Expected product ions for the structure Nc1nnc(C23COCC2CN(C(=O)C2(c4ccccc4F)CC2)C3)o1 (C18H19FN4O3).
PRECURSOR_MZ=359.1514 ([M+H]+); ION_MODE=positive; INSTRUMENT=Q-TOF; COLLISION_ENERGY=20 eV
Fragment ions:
add_peak(359.1516, 100) <C18H20FN4O3+>; add_peak(316.1463, 3) <C17H19FN3O2+>; add_peak(163.0562, 50) <C10H8FO+>; add_peak(135.0613, 66) <C9H8F+>
